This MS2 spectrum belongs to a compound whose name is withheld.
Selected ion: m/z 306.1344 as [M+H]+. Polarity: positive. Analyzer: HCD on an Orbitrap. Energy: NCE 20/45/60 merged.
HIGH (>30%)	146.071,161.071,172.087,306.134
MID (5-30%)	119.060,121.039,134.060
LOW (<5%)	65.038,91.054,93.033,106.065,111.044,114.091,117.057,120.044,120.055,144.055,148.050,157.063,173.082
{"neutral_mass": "305.1277", "precursor_ion": "C17H16N5O+", "fragments": "172.087 C10H10N3+; 161.071 C9H9N2O+; 146.071 C8H8N3+", "formula": "C17H15N5O", "rdbe": "13", "groups": "aniline nitrogen, nitrile, benzene ring, pyridine, piperazine", "smiles": "N#Cc1ccc(N2CCN(c3nc4ccccc4o3)CC2)nc1"}
